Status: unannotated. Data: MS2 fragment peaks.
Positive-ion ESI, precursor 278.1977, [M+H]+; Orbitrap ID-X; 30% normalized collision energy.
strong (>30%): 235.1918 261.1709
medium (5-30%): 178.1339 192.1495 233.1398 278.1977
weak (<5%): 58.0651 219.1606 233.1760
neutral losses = H3N (ammonia) to 261.1709; CHNO (isocyanic acid) to 235.1918
formula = C14H23N5O
name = 4-(4-tert-butylpyrimidin-2-yl)-1,4-diazepane-1-carboxamide
smiles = CC(C)(C)c1ccnc(N2CCCN(C(N)=O)CC2)n1
